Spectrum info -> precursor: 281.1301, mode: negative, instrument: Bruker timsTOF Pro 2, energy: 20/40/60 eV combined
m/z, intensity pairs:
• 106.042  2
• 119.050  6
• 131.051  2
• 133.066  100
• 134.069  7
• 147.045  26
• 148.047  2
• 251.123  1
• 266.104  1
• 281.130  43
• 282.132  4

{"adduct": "[M-H]-", "candidate_formulas": "C11H24Cl2N4 (-1.5 ppm), C17H18N2O2 (+1.9 ppm), C9H22N4O4S (+4.3 ppm), C16H23ClO2 (-4.5 ppm), C11H20F2N2O4 (-6.2 ppm); 22 CHNOPSFCl formulas within 10 ppm", "formula": "C17H18N2O2", "smiles": "CC(NC(=O)C1COc2ccccc2C1)c1ccncc1"}
